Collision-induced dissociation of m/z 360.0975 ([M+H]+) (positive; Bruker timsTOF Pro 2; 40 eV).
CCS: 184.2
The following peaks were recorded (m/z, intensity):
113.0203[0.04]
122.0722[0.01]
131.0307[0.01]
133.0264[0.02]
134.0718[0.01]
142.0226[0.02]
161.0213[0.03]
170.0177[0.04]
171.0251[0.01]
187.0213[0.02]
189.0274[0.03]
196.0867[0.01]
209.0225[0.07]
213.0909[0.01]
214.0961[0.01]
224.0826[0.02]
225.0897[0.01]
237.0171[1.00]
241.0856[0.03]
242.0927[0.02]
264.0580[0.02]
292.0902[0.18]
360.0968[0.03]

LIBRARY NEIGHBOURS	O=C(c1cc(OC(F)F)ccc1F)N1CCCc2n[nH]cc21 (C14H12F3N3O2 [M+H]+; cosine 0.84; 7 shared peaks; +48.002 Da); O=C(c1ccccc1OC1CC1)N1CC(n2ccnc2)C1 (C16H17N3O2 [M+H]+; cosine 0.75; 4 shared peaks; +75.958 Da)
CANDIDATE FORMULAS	C17H17ClF3NO2 (+0.6 ppm), C15H13F4N3O3 (+2.6 ppm), C16H23ClNO2PS (+7.4 ppm), C10H16F3N5O4S (+7.6 ppm), C16H17N5OS2 (+7.7 ppm); 109 CHNOPSFCl formulas within 10 ppm
FORMULA	C15H13F4N3O3
PRECURSOR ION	C15H14F4N3O3+
FRAGMENTS	237.0171 C9H5F4O3+; 209.0225 C8H5F4O2+; 113.0203 C6H3F2+
SMILES	C1Cc2n[nH]cc2N(C(=O)c2cc(OC(F)F)cc(OC(F)F)c2)C1
NAME	4-[3,5-bis(difluoromethoxy)benzoyl]-2H,4H,5H,6H,7H-pyrazolo[4,3-b]pyridine
